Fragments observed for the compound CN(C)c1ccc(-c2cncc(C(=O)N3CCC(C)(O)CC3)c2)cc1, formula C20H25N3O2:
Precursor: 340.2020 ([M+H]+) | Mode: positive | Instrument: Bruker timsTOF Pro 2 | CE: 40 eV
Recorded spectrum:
Ion m/z: 340.2035,324.1723,266.1296,254.1300,227.1186,199.1237,198.1149,197.1083,184.1006,183.0930,172.1131,157.0889,155.0739
INTENSITY: 58,5,3,4,100,51,5,7,12,4,7,3,14
CCS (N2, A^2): 194.8
